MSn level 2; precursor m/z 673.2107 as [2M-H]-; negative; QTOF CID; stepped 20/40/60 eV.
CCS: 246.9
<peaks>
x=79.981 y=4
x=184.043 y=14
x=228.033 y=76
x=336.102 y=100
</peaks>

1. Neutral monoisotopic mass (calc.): 337.1096
2. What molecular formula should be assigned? C15H19N3O4S
3. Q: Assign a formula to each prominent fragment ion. 336.102 C15H18N3O4S-, 228.033 C9H10NO4S-, 184.043 C8H10NO2S-, 79.981 H2NO2S-
4. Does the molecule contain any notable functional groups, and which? carboxylic acid, sulfonamide, benzene ring, pyrazole
5. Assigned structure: CCc1cc(CNS(=O)(=O)c2cc(C(=O)O)cc(C)c2C)[nH]n1
